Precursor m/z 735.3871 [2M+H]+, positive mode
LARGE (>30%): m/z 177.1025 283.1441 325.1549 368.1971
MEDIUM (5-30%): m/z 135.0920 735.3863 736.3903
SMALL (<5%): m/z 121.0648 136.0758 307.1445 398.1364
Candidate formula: C21H25N3O3. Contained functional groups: amide, methoxy, primary amine, benzene ring. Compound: 3-amino-N-{1-[2-(3-methoxyphenyl)acetyl]-2,3-dihydro-1H-indol-6-yl}butanamide. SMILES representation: COc1cccc(CC(=O)N2CCc3ccc(NC(=O)CC(C)N)cc32)c1. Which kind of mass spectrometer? Bruker timsTOF Pro 2. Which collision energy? 20/40/60 eV combined. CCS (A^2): 268.2.
